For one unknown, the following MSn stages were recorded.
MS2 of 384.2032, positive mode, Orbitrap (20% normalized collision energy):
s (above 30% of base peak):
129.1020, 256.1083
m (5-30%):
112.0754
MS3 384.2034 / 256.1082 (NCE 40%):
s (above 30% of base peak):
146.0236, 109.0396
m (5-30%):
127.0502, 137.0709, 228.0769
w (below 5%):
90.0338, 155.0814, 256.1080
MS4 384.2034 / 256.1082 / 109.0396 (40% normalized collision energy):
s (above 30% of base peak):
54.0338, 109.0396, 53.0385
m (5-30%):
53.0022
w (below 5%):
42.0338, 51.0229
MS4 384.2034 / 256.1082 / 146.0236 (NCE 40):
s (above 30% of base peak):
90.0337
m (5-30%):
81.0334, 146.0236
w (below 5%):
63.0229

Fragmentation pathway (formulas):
C20H26N5O3+, minus C6H12N2O gives C14H14N3O2+, minus C9H9NO gives C5H5N2O+
C20H26N5O3+, minus C6H12N2O gives C14H14N3O2+, minus C6H10N2 gives C8H4NO2+
- Identify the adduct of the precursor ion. [M+H]+
- MolecularFormula: C20H25N5O3
- Best-matching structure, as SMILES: CCn1nc(C)cc1C(=O)Nc1ccccc1C(=O)N1CCC(C(N)=O)CC1
